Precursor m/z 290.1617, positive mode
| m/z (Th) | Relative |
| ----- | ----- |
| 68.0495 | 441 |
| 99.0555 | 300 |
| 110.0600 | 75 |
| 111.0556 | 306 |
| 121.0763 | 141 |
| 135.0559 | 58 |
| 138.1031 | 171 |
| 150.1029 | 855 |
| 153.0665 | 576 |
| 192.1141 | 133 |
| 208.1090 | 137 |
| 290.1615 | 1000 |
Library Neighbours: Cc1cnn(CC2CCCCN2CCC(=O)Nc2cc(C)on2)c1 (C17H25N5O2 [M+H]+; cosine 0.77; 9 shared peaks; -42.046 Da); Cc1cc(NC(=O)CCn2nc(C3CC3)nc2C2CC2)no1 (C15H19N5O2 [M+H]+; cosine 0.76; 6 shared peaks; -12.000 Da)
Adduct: [M+H]+
Formula: C14H19N5O2
Fragments: 208.1090 C10H14N3O2+, 153.0665 C7H9N2O2+, 150.1029 C8H12N3+, 138.1031 C7H12N3+, 121.0763 C7H9N2+, 111.0556 C5H7N2O+, 99.0555 C4H7N2O+, 68.0495 C4H6N+
Rdbe: 8
Smiles: Cc1cnn(C2CN(CCC(=O)Nc3cc(C)on3)C2)c1
Name: N-(5-methyl-1,2-oxazol-3-yl)-3-[3-(4-methyl-1H-pyrazol-1-yl)azetidin-1-yl]propanamide
Instrument: Bruker timsTOF Pro 2
Collision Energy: 20/40/60 eV combined
Ccs: 171.7
